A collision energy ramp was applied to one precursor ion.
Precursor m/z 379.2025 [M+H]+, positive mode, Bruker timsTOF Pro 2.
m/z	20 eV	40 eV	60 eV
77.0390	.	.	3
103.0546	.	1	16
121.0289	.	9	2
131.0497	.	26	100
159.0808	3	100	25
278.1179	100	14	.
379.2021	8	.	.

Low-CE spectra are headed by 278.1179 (C18H16NO2+); high-CE spectra are headed by 131.0497 (C9H7O+).
Write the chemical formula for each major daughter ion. 278.1179 C18H16NO2+; 159.0808 C11H11O+; 131.0497 C9H7O+; 103.0546 C8H7+
State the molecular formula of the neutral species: C23H26N2O3
Report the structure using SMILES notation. c1(NC(=O)c2ccc(C3CCC3)cc2)ccc(C(=O)NC2CCOCC2)cc1
